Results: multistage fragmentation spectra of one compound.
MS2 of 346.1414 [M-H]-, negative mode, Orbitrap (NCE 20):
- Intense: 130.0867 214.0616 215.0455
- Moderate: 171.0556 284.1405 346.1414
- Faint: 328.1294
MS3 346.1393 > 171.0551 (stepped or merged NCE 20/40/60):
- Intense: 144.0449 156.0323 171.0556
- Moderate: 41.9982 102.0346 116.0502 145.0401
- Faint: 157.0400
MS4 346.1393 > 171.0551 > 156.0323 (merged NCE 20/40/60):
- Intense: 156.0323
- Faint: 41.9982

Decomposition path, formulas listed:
C17H20N3O5- -(C7H13NO4)-> C10H7N2O- -(CH3)-> C9H4N2O-
{"formula": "C17H21N3O5", "class": "Organic acids and derivatives > Carboxylic acids and derivatives", "name": "EiM07-17663", "smiles": "OC(=O)C(NC(=O)C(C)n1c(=O)[nH]c2ccccc2c1=O)C(C)CC"}
